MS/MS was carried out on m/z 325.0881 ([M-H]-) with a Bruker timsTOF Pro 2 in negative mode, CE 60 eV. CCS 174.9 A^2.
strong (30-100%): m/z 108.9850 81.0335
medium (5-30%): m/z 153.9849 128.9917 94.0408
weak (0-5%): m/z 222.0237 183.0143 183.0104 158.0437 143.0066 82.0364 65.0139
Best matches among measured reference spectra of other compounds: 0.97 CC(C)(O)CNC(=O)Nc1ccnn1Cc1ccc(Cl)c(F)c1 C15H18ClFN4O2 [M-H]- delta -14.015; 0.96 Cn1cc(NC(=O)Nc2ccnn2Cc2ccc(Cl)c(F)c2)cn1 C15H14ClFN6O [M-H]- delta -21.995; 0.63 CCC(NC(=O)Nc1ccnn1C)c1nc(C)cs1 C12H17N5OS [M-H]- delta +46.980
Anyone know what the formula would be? C14H16ClFN4O2
Main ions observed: 222.0237 C10H6ClFN3-, 128.9917 C6H3ClF-, 108.9850 C6H2Cl-, 94.0408 C4H4N3-, 65.0139 C3HN2-
Output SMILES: c1(Cl)ccc(Cn2nccc2NC(=O)NC(C)CO)cc1F
